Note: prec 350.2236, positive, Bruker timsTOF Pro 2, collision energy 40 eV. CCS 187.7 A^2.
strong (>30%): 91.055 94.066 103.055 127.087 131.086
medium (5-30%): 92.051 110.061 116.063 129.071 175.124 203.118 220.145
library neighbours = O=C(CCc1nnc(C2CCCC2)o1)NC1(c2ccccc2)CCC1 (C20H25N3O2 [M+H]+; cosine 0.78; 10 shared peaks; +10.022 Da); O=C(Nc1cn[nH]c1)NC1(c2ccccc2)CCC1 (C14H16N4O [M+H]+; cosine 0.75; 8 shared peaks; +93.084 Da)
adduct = [M+H]+
candidate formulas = C14H29ClFN7 (+1.8 ppm), C22H27N3O (+2.6 ppm), C16H32ClN3O3 (+8.9 ppm); 19 CHNOPSFCl formulas within 10 ppm
formula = C22H27N3O
smiles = O=C(NC1(c2ccccc2)CCC1)C1CCCN(Cc2cccnc2)C1
name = N-(1-phenylcyclobutyl)-1-[(pyridin-3-yl)methyl]piperidine-3-carboxamide
